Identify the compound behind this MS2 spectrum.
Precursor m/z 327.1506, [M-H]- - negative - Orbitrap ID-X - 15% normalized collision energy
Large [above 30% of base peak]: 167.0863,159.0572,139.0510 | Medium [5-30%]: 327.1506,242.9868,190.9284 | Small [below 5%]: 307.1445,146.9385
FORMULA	C19H21FN2O2
SMILES	CC(NC(=O)C(c1ccccc1)c1ccccc1)C(=O)NCCF
